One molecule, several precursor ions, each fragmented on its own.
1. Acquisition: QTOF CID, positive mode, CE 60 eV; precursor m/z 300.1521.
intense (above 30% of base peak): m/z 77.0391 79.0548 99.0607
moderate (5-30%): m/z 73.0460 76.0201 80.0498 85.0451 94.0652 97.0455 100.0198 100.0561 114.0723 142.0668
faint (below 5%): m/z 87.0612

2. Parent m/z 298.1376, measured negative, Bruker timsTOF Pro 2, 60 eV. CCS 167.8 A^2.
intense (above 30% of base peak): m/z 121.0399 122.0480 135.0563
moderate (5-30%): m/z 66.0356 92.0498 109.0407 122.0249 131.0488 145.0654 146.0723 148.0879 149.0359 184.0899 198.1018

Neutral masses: 299.1448 from 300.1521 as [M+H]+, 299.1449 from 298.1376 as [M-H]-.
Question: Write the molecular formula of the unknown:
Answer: C14H19F2N3O2
Question: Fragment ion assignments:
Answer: from the [M-H]- precursor, 149.0359 C7H5N2O2-, 135.0563 C7H7N2O-, 122.0480 C6H6N2O-, 122.0249 C6H4NO2-, 121.0399 C6H5N2O-
Question: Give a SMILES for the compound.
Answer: N(C(=O)N1CCCC(F)(F)CC1)c1c(C)noc1C1CC1
Question: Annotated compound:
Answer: N-(5-cyclopropyl-3-methyl-1,2-oxazol-4-yl)-4,4-difluoroazepane-1-carboxamide
